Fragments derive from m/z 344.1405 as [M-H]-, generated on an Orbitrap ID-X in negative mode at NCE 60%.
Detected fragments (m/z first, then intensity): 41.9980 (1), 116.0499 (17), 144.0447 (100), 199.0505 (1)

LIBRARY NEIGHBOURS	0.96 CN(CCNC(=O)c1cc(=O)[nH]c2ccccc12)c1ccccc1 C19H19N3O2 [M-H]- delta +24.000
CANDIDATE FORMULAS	C21H19N3O2 (+0.1 ppm), C18H23ClF3N (+1.9 ppm), C9H22F2N7O3P (-3.5 ppm), C14H16FN9O (+4.6 ppm); 28 CHNOPSFCl formulas within 5 ppm
FORMULA	C21H19N3O2
PRECURSOR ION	C21H18N3O2-
FRAGMENTS	116.0499 C8H6N-
GROUPS	amide; benzene ring; pyridine; indole
SMILES	Cn1cc(CCNC(=O)c2cc(=O)[nH]c3ccccc23)c2ccccc21
